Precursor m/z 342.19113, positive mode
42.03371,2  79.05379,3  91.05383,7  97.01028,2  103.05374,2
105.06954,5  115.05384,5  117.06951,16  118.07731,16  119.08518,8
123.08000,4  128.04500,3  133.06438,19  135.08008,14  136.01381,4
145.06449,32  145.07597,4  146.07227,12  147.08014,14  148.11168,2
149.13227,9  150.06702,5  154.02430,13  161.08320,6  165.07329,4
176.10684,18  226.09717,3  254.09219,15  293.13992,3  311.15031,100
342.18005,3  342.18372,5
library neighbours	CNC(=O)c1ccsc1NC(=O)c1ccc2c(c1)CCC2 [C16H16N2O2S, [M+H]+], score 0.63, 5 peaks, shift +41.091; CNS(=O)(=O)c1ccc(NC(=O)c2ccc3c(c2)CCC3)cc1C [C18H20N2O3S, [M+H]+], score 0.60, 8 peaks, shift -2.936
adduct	[M+H]+
formula	C18H23N5O2
precursor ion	C18H24N5O2+
diagnostic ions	91.05383 = benzyl/tropylium
smiles	CNCc1c(C)cc(C(=O)Nc2cn[nH]c2C(=O)NC2CC2)cc1C
instrument	Orbitrap ID-X
collision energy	stepped or merged NCE 15/20/60
